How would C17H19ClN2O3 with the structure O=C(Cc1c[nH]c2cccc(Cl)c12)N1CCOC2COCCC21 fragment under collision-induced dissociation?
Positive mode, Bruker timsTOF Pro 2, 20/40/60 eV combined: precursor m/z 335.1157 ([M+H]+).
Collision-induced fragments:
100.0762 32 C5H10NO+
101.0393 22 C8H5+
128.0267 30
128.0498 58 C9H6N+
129.0571 55 C9H7N+
144.1023 323 C7H14NO2+
164.0265 999 C9H7ClN+
335.1159 381 C17H20ClN2O3+
